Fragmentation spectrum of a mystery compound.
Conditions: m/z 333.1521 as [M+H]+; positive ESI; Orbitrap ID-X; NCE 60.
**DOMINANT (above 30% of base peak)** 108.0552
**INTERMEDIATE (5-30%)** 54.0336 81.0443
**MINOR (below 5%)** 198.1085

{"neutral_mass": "332.1449", "precursor_ion": "C17H19F2N4O+", "fragments": "198.1085 C11H14F2N+; 108.0552 C5H6N3+; 81.0443 C4H5N2+; 54.0336 C3H4N+", "formula": "C17H18F2N4O", "rdbe": "10", "groups": "amide; secondary amine; benzene ring; piperidine; pyrazole; aryl fluoride", "smiles": "O=C(C1NCc2[nH]ncc21)N1CCC(c2cccc(F)c2F)CC1"}
